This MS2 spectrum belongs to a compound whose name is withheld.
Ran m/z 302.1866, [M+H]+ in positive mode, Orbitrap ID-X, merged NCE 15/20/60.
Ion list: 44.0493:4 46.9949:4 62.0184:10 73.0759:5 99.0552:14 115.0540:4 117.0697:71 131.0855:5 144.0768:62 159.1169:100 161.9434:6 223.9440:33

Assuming [M+H]+, subtracting the adduct gives 302.1866 - 1.0073 = 301.1793 Da for the neutral.
Accurate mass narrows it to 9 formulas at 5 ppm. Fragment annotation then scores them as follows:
C8H25FN7O2P +0.6 ppm, 58%
C17H23N3O2 +1.0 ppm, 83%
C10H23N9S -1.3 ppm, 31%
Note: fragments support C17H23N3O2 best. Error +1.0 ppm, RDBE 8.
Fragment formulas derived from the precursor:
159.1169 C12H15+, loss of C5H9N3O2
144.0768 C5H10N3O2+, loss of C12H14
131.0855 C10H11+, loss of C7H13N3O2
117.0697 C9H9+, loss of C8H15N3O2
115.0540 C9H7+, loss of C8H17N3O2
99.0552 C4H7N2O+, loss of C13H17NO
73.0759 C3H9N2+, loss of C14H15NO2
44.0493 C2H6N+, loss of C15H18N2O2
Matched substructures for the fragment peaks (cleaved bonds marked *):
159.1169 *C1CCC(C)(C)c2ccccc21
144.0768 *NC(=O)N1CCNC(=O)C1
131.0855 *CC(C)(C)c1ccccc1*
117.0697 *c1ccccc1C(*)(C)C
Answer: C17H23N3O2, CC1(C)CCC(NC(=O)N2CCNC(=O)C2)c2ccccc21
